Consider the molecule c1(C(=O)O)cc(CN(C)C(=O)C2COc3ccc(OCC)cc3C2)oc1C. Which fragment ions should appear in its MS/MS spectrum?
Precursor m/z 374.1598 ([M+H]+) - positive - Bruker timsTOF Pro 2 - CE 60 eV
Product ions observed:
[121.029:100.0][C7H5O2+] [139.040:57.0][C7H7O3+] [79.019:14.0][C5H3O+]
[93.034:10.6][C6H5O+] [121.065:7.8][C8H9O+] [149.060:4.9][C9H9O2+]
[93.071:3.7][C7H9+] [103.055:3.6][C8H7+] [91.055:3.3][C7H7+]
[77.039:2.3][C6H5+] [91.060:2.1]
Collision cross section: 265.9
